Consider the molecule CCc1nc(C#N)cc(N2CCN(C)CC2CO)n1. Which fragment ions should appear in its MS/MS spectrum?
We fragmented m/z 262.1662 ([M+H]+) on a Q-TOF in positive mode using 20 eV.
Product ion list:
<5%: 201.1141, 96.0815. 5-30%: 244.1561, 231.1245, 88.0766. >30%: 175.0983, 262.1668, 205.1089.
CCS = 171.8
